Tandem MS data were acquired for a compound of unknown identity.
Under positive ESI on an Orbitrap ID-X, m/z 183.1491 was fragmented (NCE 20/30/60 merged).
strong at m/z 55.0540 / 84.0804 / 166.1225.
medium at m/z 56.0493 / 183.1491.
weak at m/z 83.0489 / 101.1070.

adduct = [M+H]+
formula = C10H18N2O
smiles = NC1CCCN(C(=O)C2CCC2)C1
